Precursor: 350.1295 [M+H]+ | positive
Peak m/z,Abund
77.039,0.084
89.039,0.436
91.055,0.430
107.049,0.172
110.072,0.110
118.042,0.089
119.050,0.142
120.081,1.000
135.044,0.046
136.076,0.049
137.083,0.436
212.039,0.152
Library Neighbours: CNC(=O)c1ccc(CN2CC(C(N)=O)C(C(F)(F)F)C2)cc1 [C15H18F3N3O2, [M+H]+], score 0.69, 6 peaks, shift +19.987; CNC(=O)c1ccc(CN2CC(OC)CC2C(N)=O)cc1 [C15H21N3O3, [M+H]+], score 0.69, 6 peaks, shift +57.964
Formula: C15H19N5O3S
Fragments: 212.039 C9H10NO3S+, 137.083 C6H9N4+, 120.081 C8H10N+, 119.050 C8H7O+, 110.072 C5H8N3+, 91.055 C7H7+, 89.039 C7H5+, 77.039 C6H5+
Diagnostic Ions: 77.039 = phenyl
Smiles: CNS(=O)(=O)c1ccc(C)c(C(=O)N2CCn3c(C)nnc3C2)c1
Instrument: Bruker timsTOF Pro 2
Collision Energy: 60 eV
Ccs: 176.7
